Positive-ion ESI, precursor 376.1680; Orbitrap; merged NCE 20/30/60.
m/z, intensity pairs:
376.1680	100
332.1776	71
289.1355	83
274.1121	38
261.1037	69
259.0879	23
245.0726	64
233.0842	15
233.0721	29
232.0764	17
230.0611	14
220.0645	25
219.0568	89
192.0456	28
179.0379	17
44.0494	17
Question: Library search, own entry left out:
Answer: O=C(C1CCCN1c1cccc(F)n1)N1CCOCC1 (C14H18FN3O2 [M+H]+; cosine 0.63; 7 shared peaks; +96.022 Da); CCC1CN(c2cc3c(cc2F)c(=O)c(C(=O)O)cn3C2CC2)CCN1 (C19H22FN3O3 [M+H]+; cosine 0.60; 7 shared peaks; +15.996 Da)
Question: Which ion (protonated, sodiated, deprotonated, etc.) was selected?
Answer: [M+H]+
Question: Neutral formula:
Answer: C19H22FN3O4
Question: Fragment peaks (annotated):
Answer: 332.1776 C18H23FN3O2+; 289.1355 C16H18FN2O2+; 274.1121 C15H15FN2O2+; 261.1037 C14H14FN2O2+; 245.0726 C13H10FN2O2+; 233.0721 C12H10FN2O2+; 219.0568 C11H8FN2O2+; 192.0456 C10H7FNO2+
Question: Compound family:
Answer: Organoheterocyclic compounds > Quinolines and derivatives > Quinoline carboxylic acids
Question: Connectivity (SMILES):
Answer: COc1c(N2CCNC(C)C2)c(F)cc2c(=O)c(C(=O)O)cn(C3CC3)c12
Question: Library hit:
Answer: Gatifloxacin
